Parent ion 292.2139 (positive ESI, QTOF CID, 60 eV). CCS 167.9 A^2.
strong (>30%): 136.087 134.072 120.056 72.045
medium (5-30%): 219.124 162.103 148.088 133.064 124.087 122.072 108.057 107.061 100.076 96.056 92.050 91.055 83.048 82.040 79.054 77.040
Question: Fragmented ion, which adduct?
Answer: [M+H]+
Question: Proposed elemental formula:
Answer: C15H25N5O
Question: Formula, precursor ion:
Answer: C15H26N5O+
Question: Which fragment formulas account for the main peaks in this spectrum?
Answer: 148.088 C8H10N3+, 136.087 C7H10N3+, 134.072 C7H8N3+, 122.072 C6H8N3+, 120.056 C6H6N3+, 108.057 C5H6N3+, 96.056 C4H6N3+, 72.045 C3H6NO+
Question: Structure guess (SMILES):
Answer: CCN(CC)C(=O)N1CCCC(c2nncn2C2CC2)C1
